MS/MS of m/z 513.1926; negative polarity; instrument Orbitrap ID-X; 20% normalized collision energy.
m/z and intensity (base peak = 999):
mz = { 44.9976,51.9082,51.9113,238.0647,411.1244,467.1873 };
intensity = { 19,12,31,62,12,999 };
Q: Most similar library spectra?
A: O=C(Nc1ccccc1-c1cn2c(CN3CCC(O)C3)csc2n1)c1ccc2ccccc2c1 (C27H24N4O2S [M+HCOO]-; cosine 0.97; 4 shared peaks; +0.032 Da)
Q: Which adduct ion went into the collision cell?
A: [M+HCOO]-
Q: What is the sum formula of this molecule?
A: C23H28N6O3S
Q: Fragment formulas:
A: 467.1873 C23H27N6O3S-, 238.0647 C10H12N3O2S-
Q: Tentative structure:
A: CCC(C)n1nnc2cc(S(=O)(=O)N(C)CC(=O)NCCc3c[nH]c4ccccc34)ccc21
